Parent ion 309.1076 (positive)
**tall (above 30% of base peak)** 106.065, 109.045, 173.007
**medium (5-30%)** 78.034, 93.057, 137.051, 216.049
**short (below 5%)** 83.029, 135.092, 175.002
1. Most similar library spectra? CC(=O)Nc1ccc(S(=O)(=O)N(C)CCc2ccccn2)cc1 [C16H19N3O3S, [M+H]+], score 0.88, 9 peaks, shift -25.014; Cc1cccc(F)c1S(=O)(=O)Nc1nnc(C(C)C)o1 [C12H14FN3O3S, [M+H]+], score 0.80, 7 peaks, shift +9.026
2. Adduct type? [M+H]+
3. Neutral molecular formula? C15H17FN2O2S
4. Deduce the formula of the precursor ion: C15H18FN2O2S+
5. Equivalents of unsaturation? 8
6. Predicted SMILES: c1cc(F)c(C)cc1S(=O)(=O)N(C)CCc1ccccn1
7. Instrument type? Bruker timsTOF Pro 2
8. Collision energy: 40 eV
9. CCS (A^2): 166.6
